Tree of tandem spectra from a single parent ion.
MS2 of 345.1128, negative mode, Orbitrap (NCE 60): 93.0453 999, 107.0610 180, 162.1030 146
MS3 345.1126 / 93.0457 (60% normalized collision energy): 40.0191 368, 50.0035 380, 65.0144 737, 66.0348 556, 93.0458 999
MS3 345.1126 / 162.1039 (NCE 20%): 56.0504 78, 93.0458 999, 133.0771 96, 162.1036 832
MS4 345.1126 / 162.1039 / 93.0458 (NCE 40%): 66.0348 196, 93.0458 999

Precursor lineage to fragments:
C17H18ClN4O2-, minus C12H13ClN2O2 gives C5H5N2-
C17H18ClN4O2-, minus C8H6ClNO2 gives C9H12N3-, minus C4H7N gives C5H5N2-
1. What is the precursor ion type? [M-H]-
2. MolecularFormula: C17H19ClN4O2
3. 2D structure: COc1cc(NC(=O)N2CCN(c3ccncc3)CC2)ccc1Cl
